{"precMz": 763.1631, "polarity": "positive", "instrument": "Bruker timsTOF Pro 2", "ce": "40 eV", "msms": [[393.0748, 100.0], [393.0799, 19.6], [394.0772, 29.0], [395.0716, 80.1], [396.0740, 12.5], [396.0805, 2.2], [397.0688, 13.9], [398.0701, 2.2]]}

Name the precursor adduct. [2M+Na]+. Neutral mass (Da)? 370.0851. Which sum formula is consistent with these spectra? C17H20Cl2N2O3.
